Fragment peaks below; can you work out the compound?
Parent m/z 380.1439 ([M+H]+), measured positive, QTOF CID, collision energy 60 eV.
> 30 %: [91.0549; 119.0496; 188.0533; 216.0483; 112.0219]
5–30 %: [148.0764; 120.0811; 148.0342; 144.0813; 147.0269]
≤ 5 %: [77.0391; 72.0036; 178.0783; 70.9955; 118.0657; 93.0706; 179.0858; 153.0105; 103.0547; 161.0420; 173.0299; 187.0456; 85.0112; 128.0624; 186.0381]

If [M+H]+ is correct, the neutral compound is 380.1439 - 1.0073 = 379.1366 Da.
Within 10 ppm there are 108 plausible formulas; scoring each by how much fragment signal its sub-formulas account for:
C18H22FN3O3S +0.1 ppm, 98%
C19H26NO3PS -1.3 ppm, 99%
C21H21N3O2S +3.1 ppm, 98%
Tied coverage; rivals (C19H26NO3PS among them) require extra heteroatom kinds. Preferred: C21H21N3O2S, +3.1 ppm, RDBE 13.
With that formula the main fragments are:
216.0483 C12H10NOS+, loss of C9H12N2O
188.0533 C11H10NS+, loss of C10H12N2O2
148.0764 C9H10NO+, loss of C12H12N2OS
120.0811 C8H10N+, loss of C13H12N2O2S
119.0496 C8H7O+, loss of C13H15N3OS
112.0219 C5H6NS+, loss of C16H16N2O2
91.0549 C7H7+, loss of C14H15N3O2S; benzyl/tropylium
77.0391 C6H5+, loss of C15H17N3O2S; phenyl
Q: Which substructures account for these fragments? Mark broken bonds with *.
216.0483 *C(=O)c1sc(Cc2ccccc2)nc1C
188.0533 *c1sc(Cc2ccccc2)nc1C
148.0764 *Cc1cccc(C(=O)NC)c1
119.0496 *Cc1cccc(C(*)=O)c1
Annotated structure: 2-benzyl-4-methyl-N-{[3-(methylcarbamoyl)phenyl]methyl}-1,3-thiazole-5-carboxamide (C21H21N3O2S), c1(Cc2nc(C)c(C(=O)NCc3cccc(C(=O)NC)c3)s2)ccccc1
